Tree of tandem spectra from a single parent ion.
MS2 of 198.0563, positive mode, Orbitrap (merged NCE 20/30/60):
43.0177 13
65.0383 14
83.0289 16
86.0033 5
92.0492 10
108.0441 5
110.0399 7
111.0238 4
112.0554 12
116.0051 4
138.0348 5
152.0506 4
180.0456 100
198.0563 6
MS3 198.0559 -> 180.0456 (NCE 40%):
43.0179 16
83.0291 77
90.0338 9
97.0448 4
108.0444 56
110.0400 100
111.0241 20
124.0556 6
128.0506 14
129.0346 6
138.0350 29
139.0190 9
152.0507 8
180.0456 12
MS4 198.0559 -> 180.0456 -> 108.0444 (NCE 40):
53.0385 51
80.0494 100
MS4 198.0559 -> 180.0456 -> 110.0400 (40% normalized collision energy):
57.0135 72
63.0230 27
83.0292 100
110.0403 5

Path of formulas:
C9H9FNO3+ -(H2O)-> C9H7FNO2+ -(C3HFO)-> C6H6NO+
C9H9FNO3+ -(H2O)-> C9H7FNO2+ -(C3H2O2)-> C6H5FN+
Ionization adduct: [M+H]+. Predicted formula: C9H8FNO3. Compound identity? 5-acetamido-2-fluorobenzoic acid. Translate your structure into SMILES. CC(=O)Nc1ccc(F)c(C(=O)O)c1.
